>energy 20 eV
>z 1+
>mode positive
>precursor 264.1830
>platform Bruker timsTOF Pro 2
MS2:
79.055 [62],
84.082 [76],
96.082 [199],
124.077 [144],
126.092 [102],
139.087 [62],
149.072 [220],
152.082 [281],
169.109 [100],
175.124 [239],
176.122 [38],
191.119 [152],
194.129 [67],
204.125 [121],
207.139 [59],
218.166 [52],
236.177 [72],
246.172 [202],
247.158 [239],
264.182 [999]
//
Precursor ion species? [M+H]+. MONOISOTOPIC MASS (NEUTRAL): 263.1746. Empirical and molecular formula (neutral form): C13H21N5O. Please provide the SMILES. CCc1c(C(=O)N2CC3CCC3(N)C2)nnn1CC.
